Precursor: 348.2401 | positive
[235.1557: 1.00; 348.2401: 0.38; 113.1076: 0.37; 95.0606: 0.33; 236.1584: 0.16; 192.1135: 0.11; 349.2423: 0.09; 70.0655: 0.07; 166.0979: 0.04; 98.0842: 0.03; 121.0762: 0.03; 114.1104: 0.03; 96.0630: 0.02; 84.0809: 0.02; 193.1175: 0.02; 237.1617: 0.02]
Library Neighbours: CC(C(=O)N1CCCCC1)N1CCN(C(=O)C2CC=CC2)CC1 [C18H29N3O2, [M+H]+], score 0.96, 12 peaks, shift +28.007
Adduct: [M+H]+
Neutral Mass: 347.2321
Formula: C18H29N5O2
Groups: amide, tertiary amine, piperidine, piperazine, pyrazole
Smiles: C1CCCCN1C(=O)C(C)N1CCN(C(=O)Cc2cnn(C)c2)CC1
Instrument: Bruker timsTOF Pro 2
Collision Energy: 20/40/60 eV combined
Ccs: 187.2
